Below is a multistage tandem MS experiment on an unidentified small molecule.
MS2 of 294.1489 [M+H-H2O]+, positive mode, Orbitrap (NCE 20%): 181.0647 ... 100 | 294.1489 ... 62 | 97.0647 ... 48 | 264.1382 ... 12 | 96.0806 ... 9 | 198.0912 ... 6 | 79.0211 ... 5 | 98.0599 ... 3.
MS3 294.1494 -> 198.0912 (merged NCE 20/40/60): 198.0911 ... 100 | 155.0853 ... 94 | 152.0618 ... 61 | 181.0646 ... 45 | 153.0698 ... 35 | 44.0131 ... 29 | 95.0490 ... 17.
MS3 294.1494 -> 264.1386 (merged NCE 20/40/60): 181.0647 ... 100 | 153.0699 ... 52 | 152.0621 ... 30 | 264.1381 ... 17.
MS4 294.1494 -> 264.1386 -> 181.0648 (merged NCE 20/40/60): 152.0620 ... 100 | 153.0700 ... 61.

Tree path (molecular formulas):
C19H20NO2+ -(C6H8O)-> C13H12NO+
C19H20NO2+ -(CH2O)-> C18H18NO+ -(C5H9N)-> C13H9O+
Give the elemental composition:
C19H21NO3
Structure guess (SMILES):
O=C(NCC1(O)CCOCC1)c1ccc(-c2ccccc2)cc1
